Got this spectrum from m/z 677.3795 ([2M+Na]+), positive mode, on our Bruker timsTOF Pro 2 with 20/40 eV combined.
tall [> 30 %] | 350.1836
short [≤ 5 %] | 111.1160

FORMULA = C19H25N3O2
FRAGMENTS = 350.1836 C19H25N3NaO2+
SMILES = CCc1noc(C)c1C(=O)N1CCN(c2cccc(C)c2C)CC1
NAME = 1-(2,3-dimethylphenyl)-4-(3-ethyl-5-methyl-1,2-oxazole-4-carbonyl)piperazine
